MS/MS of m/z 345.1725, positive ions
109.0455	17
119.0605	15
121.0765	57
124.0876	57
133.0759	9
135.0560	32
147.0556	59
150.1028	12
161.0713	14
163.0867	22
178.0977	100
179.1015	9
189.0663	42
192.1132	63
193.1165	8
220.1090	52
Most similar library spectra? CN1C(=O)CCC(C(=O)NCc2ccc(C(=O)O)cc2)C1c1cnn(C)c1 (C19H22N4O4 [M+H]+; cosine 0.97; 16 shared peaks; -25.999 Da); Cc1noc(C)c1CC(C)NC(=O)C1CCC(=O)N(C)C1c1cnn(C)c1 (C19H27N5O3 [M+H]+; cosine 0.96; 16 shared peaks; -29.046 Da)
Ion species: [M+H]+
Write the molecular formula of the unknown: C18H21FN4O2
Characteristic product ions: 109.0455 = fluorobenzyl
What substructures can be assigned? amide; lactam; benzene ring; pyrazole; aryl fluoride
Output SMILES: c1c(C2C(C(=O)NCc3cccc(F)c3)CCC(=O)N2C)cnn1C
MS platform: Bruker timsTOF Pro 2
Energy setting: 40 eV
Collision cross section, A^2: 184.7
